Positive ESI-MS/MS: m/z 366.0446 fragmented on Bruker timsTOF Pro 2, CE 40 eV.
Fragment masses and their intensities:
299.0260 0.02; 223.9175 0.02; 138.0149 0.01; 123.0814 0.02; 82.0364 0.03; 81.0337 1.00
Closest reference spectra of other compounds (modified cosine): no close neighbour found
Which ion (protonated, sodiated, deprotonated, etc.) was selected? [M+Na]+
Neutral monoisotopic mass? 343.0548
Formula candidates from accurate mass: C14H17NO5S2 (+1.6 ppm), C13H20Cl2FNO2S (-6.4 ppm), C11H14Cl2F3N5 (-7.2 ppm), C9H15FN3O8P (-7.9 ppm); 104 CHNOPSFCl formulas within 10 ppm
What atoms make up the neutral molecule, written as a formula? C14H17NO5S2
Proposed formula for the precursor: C14H17NNaO5S2+
Structural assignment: Cc1csc(C(=O)O)c1S(=O)(=O)N(Cc1ccco1)C(C)C
Assigned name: 3-{[(furan-2-yl)methyl](propan-2-yl)sulfamoyl}-4-methylthiophene-2-carboxylic acid
